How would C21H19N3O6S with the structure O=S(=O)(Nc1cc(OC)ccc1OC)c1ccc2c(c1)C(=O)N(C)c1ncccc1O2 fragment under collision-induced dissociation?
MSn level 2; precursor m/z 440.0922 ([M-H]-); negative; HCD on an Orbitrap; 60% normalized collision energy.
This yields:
41.9984 Th, 4
95.0139 Th, 10
120.0091 Th, 3
122.0249 Th, 6
147.0564 Th, 3
225.0669 Th, 32
275.0816 Th, 5
289.0288 Th, 11
291.0772 Th, 3
317.0234 Th, 5
318.0881 Th, 15
319.0722 Th, 22
345.0751 Th, 8
346.0830 Th, 21
360.0990 Th, 3
410.0450 Th, 100
